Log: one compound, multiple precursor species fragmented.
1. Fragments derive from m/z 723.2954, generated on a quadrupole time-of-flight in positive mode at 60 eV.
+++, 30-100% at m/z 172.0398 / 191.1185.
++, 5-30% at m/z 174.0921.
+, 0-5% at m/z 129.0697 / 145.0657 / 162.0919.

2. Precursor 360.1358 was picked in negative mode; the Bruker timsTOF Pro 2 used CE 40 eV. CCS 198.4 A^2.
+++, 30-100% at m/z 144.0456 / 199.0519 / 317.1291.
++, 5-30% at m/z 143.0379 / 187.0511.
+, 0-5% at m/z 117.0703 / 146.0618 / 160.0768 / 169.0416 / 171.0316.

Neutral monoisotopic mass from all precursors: 361.1441 from 723.2954 as [2M+H]+; 361.1431 from 360.1358 as [M-H]-.
Provide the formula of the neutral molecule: C21H19N3O3. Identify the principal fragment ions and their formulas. from the [2M+H]+ precursor, 191.1185 C11H15N2O+, 174.0921 C11H12NO+, 172.0398 C10H6NO2+. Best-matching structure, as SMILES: c1cccc2c(=O)[nH]cc(C(=O)N3CC(C(N)=O)C(c4ccccc4)C3)c12. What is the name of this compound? rac-(3R,4S)-1-(1-oxo-1,2-dihydroisoquinoline-4-carbonyl)-4-phenylpyrrolidine-3-carboxamide.
